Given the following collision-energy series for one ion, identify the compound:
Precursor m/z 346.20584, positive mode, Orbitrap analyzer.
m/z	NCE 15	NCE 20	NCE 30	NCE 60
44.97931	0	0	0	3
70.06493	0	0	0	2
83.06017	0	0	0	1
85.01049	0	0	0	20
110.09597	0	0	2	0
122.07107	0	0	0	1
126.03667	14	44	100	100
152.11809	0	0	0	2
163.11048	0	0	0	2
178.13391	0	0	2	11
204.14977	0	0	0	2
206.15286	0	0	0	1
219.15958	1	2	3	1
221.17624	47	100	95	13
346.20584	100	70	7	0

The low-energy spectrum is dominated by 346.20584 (C18H28N5S+), the high-energy spectrum by 126.03667 (C6H8NS+).
Question: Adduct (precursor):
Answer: [M+H]+
Question: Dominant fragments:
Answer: 221.17624 C12H21N4+; 178.13391 C10H16N3+; 126.03667 C6H8NS+
Question: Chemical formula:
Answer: C18H27N5S
Question: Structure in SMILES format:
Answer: C1CN(Cc2sc(C)nc2C)CCN1c1ccc(C(C)(C)C)nn1
